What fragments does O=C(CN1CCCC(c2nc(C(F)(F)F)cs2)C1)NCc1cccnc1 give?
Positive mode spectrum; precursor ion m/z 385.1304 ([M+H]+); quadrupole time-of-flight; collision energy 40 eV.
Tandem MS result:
[96.0818,2] "C6H10N+";[180.0097,6] "C6H5F3NS+";[206.0255,20] "C8H7F3NS+";[220.0412,3] "C9H9F3NS+";[249.0676,100] "C10H12F3N2S+"
Collision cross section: 178.1
